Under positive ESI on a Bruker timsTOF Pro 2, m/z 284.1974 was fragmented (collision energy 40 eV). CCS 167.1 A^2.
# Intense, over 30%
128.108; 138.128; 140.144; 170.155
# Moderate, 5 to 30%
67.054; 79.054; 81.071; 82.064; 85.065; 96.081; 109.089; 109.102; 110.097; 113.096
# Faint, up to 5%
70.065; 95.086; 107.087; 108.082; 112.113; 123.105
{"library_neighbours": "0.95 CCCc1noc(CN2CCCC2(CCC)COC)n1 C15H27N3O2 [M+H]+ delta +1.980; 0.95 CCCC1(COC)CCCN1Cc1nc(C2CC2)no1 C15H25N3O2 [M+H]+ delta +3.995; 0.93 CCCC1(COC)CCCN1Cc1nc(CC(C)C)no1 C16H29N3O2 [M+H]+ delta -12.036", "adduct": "[M+H]+", "neutral_mass": "283.1896", "candidate_formulas": "C14H25N3O3 (+1.9 ppm), C12H27F2N3S (+2.6 ppm), C8H26N7O2P (+5.5 ppm), C12H22FN7 (-6.9 ppm); 8 CHNOPSFCl formulas within 10 ppm", "formula": "C14H25N3O3", "fragments": "170.155 C10H20NO+; 140.144 C9H18N+; 138.128 C9H16N+; 128.108 C7H14NO+; 113.096 C7H13O+; 110.097 C7H12N+; 109.102 C8H13+; 96.081 C6H10N+", "smiles": "CCCC1(COC)CCCN1Cc1nc(COC)no1", "name": "3-(methoxymethyl)-5-{[2-(methoxymethyl)-2-propylpyrrolidin-1-yl]methyl}-1,2,4-oxadiazole"}
